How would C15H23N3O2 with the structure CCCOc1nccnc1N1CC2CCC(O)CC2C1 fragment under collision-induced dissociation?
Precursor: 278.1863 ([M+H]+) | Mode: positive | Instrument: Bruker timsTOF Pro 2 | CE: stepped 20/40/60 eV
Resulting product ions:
[67.054, 3%] [69.045, 6%] [77.039, 4%] [79.030, 4%] [79.055, 9%] [91.055, 5%] [95.086, 9%] [97.040, 12%] [107.086, 4%] [112.051, 11%] [124.051, 58%] [166.098, 11%] [218.129, 27%] [236.140, 9%] [260.176, 26%] [278.187, 100%]
